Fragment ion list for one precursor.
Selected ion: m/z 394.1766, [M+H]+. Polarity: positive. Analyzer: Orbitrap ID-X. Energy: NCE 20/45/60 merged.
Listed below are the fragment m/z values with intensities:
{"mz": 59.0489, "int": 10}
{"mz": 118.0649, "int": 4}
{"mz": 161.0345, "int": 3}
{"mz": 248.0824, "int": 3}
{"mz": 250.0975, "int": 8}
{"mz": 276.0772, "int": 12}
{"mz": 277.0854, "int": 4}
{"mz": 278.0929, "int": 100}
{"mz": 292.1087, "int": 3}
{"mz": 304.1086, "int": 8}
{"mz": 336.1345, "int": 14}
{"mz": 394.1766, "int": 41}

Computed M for [M+H]+: 394.1766 - 1.0073 = 393.1693
My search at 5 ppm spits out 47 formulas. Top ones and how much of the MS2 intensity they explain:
C22H23N3O4 +1.2 ppm, 100%
C12H21F2N9O4 +2.2 ppm, 96%
C14H27N5O6S +2.8 ppm, 98%
Note: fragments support C22H23N3O4 best. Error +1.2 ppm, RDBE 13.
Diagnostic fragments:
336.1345 C19H18N3O3+, loss of C3H6O
304.1086 C18H14N3O2+, loss of C4H10O2
278.0929 C16H12N3O2+, loss of C6H12O2
276.0772 C16H10N3O2+, loss of C6H14O2
250.0975 C15H12N3O+, loss of C7H12O3
248.0824 C15H10N3O+, loss of C7H14O3
118.0649 C8H8N+, loss of C14H16N2O4
59.0489 C3H7O+, loss of C19H17N3O3
Fragment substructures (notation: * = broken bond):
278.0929 *Oc1cc2ncnc(Nc3cccc(C#C)c3)c2cc1O*
276.0772 *Oc1cc2ncnc(Nc3cccc(C#C)c3)c2cc1O*
118.0649 *Nc1cccc(C#C)c1
To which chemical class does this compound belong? Organoheterocyclic compounds > Diazanaphthalenes > Benzodiazines
Spectrum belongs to Erlotinib (C22H23N3O4); structure given as C#Cc1cccc(Nc2ncnc3cc(OCCOC)c(OCCOC)cc23)c1.
